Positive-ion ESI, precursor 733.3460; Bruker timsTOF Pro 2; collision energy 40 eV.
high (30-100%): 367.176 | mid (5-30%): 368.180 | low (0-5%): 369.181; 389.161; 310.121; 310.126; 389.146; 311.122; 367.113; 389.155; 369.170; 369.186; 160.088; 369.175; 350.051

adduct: [2M+H]+
formula: C20H22N4O3
smiles: O=C(NC1CC1)c1cccc(NC(=O)c2cc(N3CCOCC3)ccn2)c1
